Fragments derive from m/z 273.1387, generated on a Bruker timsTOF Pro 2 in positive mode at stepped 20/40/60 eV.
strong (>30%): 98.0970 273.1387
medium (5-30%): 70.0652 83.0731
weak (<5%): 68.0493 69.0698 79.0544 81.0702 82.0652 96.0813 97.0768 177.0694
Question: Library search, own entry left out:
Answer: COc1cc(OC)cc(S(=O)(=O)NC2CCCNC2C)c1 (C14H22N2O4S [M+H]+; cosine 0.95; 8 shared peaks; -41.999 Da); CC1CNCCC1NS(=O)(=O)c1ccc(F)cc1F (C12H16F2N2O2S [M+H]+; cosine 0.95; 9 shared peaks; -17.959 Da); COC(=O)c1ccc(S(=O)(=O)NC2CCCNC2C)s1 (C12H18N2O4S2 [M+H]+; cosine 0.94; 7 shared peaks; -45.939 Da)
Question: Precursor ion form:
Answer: [M+H]+
Question: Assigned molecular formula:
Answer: C11H20N4O2S
Question: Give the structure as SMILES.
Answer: Cc1cnn(C)c1S(=O)(=O)NC1CCCNC1C
Question: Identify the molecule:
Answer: 1,4-dimethyl-N-(2-methylpiperidin-3-yl)-1H-pyrazole-5-sulfonamide
